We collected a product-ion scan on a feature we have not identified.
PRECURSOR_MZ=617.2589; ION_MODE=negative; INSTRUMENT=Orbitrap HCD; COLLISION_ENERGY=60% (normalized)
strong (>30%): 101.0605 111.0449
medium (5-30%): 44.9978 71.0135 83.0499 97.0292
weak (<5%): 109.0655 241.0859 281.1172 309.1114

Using [M+HCOO]-, the arithmetic 617.2589 - 44.9982 gives 572.2607 Da for M.
How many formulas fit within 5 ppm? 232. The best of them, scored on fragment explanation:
C20H33F5N10O4 +0.1 ppm, 100%
C32H41FO6S -0.2 ppm, 100%
C24H37FN6O9 +0.2 ppm, 100%
C28H32N10O4 -0.2 ppm, 100%
C31H40O10 -2.5 ppm, 100%
Rather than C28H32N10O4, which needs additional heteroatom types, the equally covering C31H40O10 is selected (-2.5 ppm, RDBE 12).
Annotated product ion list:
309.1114 C19H17O4-, loss of C13H24O8
111.0449 C6H7O2-, loss of C26H34O10
101.0605 C5H9O2-, loss of C27H32O10
97.0292 C5H5O2-, loss of C27H36O10
83.0499 C5H7O-, loss of C27H34O11
71.0135 C3H3O2-, loss of C29H38O10
44.9978 CHO2-, loss of C31H40O10
Cleaved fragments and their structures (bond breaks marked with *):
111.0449 *C(*)OC(=O)C(C)CC
101.0605 *OC(=O)C(C)CC
83.0499 *C(=O)C(C)CC
71.0135 *OC(=O)C(*)C
Structure: CCC(C)C(=O)OC1CC(O)C23C4OCC5(C(O)CC2C1(C)C(O)O4)C3C(=O)CC1(C)C(c2ccoc2)CC2OC215 (C31H40O10).
